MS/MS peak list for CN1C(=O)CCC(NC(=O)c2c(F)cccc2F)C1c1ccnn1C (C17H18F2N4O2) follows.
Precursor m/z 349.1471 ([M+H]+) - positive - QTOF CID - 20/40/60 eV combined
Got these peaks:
S (>30%): 141.0152 [C7H3F2O+]	192.1141
M (5-30%): 113.0201 [C6H3F2+]	191.1298	318.1054 [C16H14F2N3O2+]	349.1474 [C17H19F2N4O2+]
W (<5%): 95.0606 [C5H7N2+]	96.0683 [C5H8N2+]	164.1190	267.0943 [C13H13F2N2O2+]	290.1099 [C15H14F2N3O+]	300.0936 [C16H12F2N3O+]
CCS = 178.1
